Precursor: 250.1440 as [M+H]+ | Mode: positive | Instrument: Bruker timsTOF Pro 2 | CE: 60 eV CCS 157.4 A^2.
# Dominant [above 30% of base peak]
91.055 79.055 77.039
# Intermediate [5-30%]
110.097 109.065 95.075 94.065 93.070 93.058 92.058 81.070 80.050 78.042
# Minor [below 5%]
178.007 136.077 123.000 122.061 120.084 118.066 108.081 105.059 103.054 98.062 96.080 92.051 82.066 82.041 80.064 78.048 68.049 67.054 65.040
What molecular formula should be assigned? C14H19NO3. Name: 6-(cyclopent-3-ene-1-carbonyl)-6-azaspiro[2.5]octane-1-carboxylic acid. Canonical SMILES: O=C(O)C1CC12CCN(C(=O)C1CC=CC1)CC2.
